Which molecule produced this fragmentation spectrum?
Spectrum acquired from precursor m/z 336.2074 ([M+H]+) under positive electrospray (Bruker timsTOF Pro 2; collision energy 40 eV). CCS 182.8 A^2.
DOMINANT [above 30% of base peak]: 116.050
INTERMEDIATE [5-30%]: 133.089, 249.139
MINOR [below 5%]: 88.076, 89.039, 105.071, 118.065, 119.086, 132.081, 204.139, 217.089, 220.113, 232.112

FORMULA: C21H25N3O
GROUPS: secondary amine, tertiary amine, nitrile, benzene ring, morpholine
SMILES: Cc1cccc(C(CNCc2cccc(C#N)c2)N2CCOCC2)c1
NAME: 3-({[2-(3-methylphenyl)-2-(morpholin-4-yl)ethyl]amino}methyl)benzonitrile
